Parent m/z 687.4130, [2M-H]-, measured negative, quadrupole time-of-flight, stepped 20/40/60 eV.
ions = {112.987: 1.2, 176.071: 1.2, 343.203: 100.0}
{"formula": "C20H28N2O3", "rdbe": "8", "groups": "amide, phenol, benzene ring", "smiles": "Cc1cc(C(=O)N2CCCN(C(=O)CC3CCCC3)CC2)ccc1O"}
